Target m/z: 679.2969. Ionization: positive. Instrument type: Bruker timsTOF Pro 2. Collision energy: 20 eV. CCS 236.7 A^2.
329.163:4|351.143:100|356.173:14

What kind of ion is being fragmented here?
[2M+Na]+
Which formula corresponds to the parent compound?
C17H20N4O3
